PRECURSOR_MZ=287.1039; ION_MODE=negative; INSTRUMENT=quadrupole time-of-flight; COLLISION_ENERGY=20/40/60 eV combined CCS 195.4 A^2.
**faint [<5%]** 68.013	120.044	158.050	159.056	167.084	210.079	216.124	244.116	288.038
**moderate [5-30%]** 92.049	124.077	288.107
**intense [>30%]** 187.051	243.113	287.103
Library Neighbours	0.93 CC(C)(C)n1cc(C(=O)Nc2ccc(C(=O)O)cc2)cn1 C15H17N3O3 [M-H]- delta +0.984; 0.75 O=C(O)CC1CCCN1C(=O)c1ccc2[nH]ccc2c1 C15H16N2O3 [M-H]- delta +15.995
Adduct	[M-H]-
Formula	C15H16N2O4
Rdbe	9
Groups	carboxylic acid, amide, benzene ring
Smiles	CC(C)(C)c1nc(C(=O)Nc2cccc(C(=O)O)c2)co1
